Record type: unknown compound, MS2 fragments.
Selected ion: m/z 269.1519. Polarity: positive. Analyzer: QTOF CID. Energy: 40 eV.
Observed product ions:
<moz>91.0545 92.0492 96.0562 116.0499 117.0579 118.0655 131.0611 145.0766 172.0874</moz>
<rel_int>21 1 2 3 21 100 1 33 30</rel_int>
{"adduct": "[M+H]+", "neutral_mass": "268.1436", "precursor_ion": "C14H17N6+", "fragments": "172.0874 C10H10N3+, 118.0655 C8H8N+, 91.0545 C7H7+", "diagnostic_ions": "91.0545 = benzyl/tropylium", "formula": "C14H16N6", "rdbe": "10", "groups": "aniline nitrogen; benzene ring; pyrazole", "smiles": "Cc1cc(CNc2ccnn2C)ccc1-n1cncn1"}
